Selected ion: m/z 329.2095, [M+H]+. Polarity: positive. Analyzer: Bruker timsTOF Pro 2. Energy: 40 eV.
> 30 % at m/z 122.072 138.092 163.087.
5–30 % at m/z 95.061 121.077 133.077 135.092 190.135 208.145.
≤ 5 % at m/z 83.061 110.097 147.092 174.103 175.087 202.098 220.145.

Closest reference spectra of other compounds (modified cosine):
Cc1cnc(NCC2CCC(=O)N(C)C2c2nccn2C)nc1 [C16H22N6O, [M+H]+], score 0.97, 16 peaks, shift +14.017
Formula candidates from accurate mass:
C17H24N6O (+3.2 ppm), C12H30FN4O3P (-5.3 ppm), C16H31F3OS (-7.8 ppm); 24 CHNOPSFCl formulas within 10 ppm
Which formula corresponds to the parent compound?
C17H24N6O
Candidate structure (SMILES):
CCN1C(=O)CCC(CNc2ncc(C)cn2)C1c1nccn1C
